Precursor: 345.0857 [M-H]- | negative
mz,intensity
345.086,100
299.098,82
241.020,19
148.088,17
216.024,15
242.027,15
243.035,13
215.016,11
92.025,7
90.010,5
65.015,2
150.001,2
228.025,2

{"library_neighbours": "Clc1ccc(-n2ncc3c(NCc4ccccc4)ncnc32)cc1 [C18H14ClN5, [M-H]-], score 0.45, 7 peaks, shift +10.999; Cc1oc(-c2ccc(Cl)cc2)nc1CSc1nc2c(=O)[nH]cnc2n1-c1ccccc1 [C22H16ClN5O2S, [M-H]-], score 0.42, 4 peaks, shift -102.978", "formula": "C16H18N4OS2", "name": "5-(1-tert-butyl-1H-pyrazol-4-yl)-8,11-dithia-4,6-diazatricyclo[7.4.0.0,2,7]trideca-1(9),2(7),5-trien-3-one", "smiles": "CC(C)(C)n1cc(-c2nc3sc4c(c3c(=O)[nH]2)CCSC4)cn1", "instrument": "Bruker timsTOF Pro 2", "collision_energy": "stepped 20/40/60 eV", "ccs": "192.0"}
